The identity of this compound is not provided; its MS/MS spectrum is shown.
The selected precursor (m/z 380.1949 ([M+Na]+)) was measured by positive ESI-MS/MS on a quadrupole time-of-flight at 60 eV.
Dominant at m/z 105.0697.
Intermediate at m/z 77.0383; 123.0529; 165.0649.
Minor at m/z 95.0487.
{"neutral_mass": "357.2052", "precursor_ion": "C20H27N3NaO3+", "fragments": "105.0697 C8H9+; 95.0487 C6H7O+; 77.0383 C6H5+", "diagnostic_ions": "77.0383 = phenyl", "formula": "C20H27N3O3", "rdbe": "9", "groups": "ester, amide, benzene ring, pyrazole", "smiles": "Cc1ccc(Cn2nc(C)c(C(=O)NCCC(=O)OC(C)C)c2C)cc1", "name": "propan-2-yl 3-({3,5-dimethyl-1-[(4-methylphenyl)methyl]-1H-pyrazol-4-yl}formamido)propanoate"}
